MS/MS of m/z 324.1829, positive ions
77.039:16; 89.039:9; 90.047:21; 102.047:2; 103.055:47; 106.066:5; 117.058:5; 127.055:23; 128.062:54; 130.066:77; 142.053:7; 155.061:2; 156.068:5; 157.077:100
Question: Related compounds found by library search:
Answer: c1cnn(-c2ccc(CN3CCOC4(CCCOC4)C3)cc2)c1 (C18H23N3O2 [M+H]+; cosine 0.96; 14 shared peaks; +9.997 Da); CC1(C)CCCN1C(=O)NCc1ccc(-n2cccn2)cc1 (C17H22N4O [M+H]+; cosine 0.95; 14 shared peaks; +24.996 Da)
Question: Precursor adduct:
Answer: [M+H]+
Question: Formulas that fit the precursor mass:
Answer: C15H22FN5O2 (-0.4 ppm), C17H26ClN3O (-2.5 ppm), C18H21N5O (+3.1 ppm), C15H25N5OS (-7.3 ppm), C12H26ClN5O3 (+9.9 ppm); 21 CHNOPSFCl formulas within 10 ppm
Question: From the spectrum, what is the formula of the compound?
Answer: C18H21N5O
Question: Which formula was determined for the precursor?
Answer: C18H22N5O+
Question: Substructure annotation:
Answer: tertiary amine; benzene ring; morpholine; pyrazole
Question: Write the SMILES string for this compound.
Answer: c1cnn(CC2CN(Cc3ccc(-n4cccn4)cc3)CCO2)c1
Question: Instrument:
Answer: Bruker timsTOF Pro 2
Question: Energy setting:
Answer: 60 eV
Question: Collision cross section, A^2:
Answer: 177.2
